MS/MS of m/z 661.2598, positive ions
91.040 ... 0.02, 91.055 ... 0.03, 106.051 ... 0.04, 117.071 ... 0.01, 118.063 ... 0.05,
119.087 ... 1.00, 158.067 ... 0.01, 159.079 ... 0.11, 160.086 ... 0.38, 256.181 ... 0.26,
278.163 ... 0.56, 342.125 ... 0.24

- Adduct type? [2M+Na]+
- Candidate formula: C16H21N3O2S
- Major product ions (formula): 342.125 C16H21N3NaO2S+; 119.087 C9H11+
- Deduced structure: Cc1ccc(CS(=O)(=O)c2nnc3n2CCCCC3)cc1C
- Instrument: Bruker timsTOF Pro 2
- Collision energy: 60 eV
- CCS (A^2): 249.9
